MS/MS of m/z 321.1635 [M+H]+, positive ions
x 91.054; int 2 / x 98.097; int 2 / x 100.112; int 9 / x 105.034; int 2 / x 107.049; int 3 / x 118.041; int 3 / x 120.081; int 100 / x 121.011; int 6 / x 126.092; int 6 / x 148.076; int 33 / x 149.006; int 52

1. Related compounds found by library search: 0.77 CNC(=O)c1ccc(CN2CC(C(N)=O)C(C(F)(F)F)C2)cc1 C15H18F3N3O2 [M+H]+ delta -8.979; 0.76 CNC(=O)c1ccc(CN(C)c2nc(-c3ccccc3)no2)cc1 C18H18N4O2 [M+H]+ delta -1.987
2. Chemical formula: C17H24N2O2S
3. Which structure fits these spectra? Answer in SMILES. CNC(=O)c1ccc(CSCC(=O)N2CCC(C)CC2)cc1
4. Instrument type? Bruker timsTOF Pro 2
5. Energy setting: 40 eV
6. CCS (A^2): 170.7
